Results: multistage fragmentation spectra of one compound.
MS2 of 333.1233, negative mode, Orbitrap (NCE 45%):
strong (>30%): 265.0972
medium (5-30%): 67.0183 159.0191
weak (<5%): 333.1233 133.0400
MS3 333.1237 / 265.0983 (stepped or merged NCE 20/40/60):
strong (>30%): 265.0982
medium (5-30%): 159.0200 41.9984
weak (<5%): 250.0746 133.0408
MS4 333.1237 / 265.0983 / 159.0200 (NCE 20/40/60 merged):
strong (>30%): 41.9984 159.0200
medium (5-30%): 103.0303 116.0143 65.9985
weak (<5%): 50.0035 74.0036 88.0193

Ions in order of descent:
C20H17N2O3-, minus C4H4O gives C16H13N2O2-, minus C8H10 gives C8H3N2O2-
How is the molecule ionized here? [M-H]-
Formula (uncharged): C20H18N2O3
2D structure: CCc1ccc(C(=O)Nc2cccc(NC(=O)c3ccco3)c2)cc1
So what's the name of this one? N-{3-[(4-ethylbenzoyl)amino]phenyl}-2-furamide
